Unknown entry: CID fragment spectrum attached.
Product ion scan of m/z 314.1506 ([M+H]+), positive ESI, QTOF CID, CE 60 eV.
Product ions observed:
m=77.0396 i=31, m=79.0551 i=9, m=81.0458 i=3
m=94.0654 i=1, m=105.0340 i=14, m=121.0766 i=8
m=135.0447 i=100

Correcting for [M+H]+, the parent compound comes out at 314.1506 - 1.0073 = 313.1433 Da.
Candidate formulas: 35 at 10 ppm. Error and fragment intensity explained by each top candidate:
C10H19N9OS 0.0 ppm, 100%
C14H20FN3O4 -1.5 ppm, 100%
C17H19N3O3 +2.2 ppm, 100%
C15H24NO4P -3.1 ppm, 100%
C12H20ClN7O +4.9 ppm, 100%
Coverage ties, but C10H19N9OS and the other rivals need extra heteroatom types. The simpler C17H19N3O3 is right (+2.2 ppm; RDBE 10).
Top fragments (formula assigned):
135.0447 C8H7O2+, loss of C9H13N3O; methylenedioxybenzyl or methoxybenzoyl
121.0766 C7H9N2+, loss of C10H11NO3
105.0340 C7H5O+, loss of C10H15N3O2
79.0551 C6H7+, loss of C11H13N3O3
77.0396 C6H5+, loss of C11H15N3O3; phenyl
Matched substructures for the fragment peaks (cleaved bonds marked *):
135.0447 *Cc1ccc2c(c1)OCO2
121.0766 *C1CCc2cncn2C1
The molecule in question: N-[(1,3-dioxaindan-5-yl)methyl]-N-methyl-5H,6H,7H,8H-imidazo[1,5-a]pyridine-6-carboxamide (C17H19N3O3), SMILES N(C)(Cc1ccc2c(c1)OCO2)C(=O)C1CCc2cncn2C1.
